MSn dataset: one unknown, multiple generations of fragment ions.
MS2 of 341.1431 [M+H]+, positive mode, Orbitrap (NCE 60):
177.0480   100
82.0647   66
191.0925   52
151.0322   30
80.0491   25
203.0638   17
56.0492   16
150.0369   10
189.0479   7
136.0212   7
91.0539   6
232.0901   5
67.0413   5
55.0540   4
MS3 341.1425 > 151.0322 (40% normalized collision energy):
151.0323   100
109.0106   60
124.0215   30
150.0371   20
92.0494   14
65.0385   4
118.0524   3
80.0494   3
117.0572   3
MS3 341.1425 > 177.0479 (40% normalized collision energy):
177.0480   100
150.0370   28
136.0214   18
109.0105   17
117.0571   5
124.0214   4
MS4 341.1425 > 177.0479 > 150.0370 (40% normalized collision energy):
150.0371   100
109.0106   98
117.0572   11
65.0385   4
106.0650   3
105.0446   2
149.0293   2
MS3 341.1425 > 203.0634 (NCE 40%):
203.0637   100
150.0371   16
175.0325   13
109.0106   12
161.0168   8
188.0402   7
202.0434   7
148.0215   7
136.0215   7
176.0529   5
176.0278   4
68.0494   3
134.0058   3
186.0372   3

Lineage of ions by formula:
C18H21N4OS+ -(C11H14N2O)-> C7H7N2S+
C18H21N4OS+ -(C9H12N2O)-> C9H9N2S+ -(CHN)-> C8H8NS+
C18H21N4OS+ -(C7H10N2O)-> C11H11N2S+
1. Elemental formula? C18H20N4OS
2. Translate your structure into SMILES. c1ccc2sc(N3CCN(Cc4cc(C5CC5)on4)CC3)nc2c1
